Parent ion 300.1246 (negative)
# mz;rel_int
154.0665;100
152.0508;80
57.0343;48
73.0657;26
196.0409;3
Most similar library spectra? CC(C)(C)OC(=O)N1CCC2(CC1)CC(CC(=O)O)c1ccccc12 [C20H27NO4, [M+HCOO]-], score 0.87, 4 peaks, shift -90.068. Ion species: [M-H]-. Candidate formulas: C9H21ClFN5O3 (+0.6 ppm), C8H21FN5O4P (+1.2 ppm), C17H19NO4 (+1.6 ppm), C15H21F2NOS (+2.3 ppm); 14 CHNOPSFCl formulas within 5 ppm. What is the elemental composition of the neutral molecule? C17H19NO4. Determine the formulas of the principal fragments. 196.0409 C12H6NO2-, 154.0665 C11H8N-, 152.0508 C11H6N-, 73.0657 C4H9O-, 57.0343 C3H5O-. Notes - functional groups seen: carboxylic acid, carbamate, benzene ring. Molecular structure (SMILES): CC(C)(C)OC(=O)NC(C(=O)O)c1ccc2ccccc2c1. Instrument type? Orbitrap ID-X. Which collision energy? NCE 60%.
